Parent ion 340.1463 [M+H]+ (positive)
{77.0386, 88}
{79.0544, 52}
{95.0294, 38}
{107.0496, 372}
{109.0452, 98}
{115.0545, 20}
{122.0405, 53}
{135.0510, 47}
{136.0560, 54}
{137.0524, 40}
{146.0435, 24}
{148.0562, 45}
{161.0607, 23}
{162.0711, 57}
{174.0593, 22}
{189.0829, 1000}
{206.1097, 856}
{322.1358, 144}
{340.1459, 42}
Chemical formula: C19H18FN3O2
Identify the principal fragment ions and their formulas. 322.1358 C19H17FN3O+, 206.1097 C11H13FN3+, 189.0829 C11H10FN2+, 109.0452 C7H6F+, 107.0496 C7H7O+
Any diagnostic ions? 109.0452 = fluorobenzyl; 77.0386 = phenyl
Give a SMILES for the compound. Fc1ccc(-n2ccc(CCNC(=O)Cc3ccccc3O)n2)cc1
MS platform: Bruker timsTOF Pro 2
Collision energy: 20/40/60 eV combined
Collision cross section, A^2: 179.4
